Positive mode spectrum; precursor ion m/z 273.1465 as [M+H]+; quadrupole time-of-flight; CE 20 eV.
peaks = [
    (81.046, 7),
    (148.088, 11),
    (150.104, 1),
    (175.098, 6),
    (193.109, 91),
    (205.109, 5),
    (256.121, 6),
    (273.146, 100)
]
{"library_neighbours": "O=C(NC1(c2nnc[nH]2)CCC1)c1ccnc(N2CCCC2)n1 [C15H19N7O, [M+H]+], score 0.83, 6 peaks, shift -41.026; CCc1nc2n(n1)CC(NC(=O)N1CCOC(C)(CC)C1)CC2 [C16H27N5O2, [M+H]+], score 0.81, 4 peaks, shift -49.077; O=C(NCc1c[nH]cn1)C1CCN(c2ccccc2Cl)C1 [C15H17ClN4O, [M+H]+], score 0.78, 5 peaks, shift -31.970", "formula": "C13H16N6O", "fragments": "256.121 C13H14N5O+, 205.109 C10H13N4O+, 193.109 C9H13N4O+, 175.098 C9H11N4+, 148.088 C8H10N3+, 81.046 C4H5N2+", "neutral_losses": "H3N (ammonia) to 256.121", "smiles": "C1CCCN1c1nccc(C(=O)NCc2ncc[nH]2)n1"}
